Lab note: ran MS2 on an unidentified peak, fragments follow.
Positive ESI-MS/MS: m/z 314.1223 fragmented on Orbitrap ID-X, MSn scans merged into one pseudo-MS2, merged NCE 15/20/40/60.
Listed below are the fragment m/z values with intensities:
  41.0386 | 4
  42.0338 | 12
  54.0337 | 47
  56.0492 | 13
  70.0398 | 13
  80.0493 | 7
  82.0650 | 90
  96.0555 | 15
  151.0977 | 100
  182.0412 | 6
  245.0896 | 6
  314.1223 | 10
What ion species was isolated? [M+H]+
Exact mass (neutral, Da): 313.1150
Proposed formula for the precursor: C13H15F3N5O+
Give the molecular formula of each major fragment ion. 151.0977 C7H11N4+, 82.0650 C5H8N+, 54.0337 C3H4N+
Determine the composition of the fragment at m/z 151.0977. C7H11N4+
Going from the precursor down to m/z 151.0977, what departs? C6H4F3NO
Predicted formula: C13H14F3N5O
RDBE: 8
Q: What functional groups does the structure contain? tertiary amine; pyridine; trifluoromethyl
Which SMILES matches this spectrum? C(Cn1nccn1)N1CC(Oc2ccnc(C(F)(F)F)c2)C1
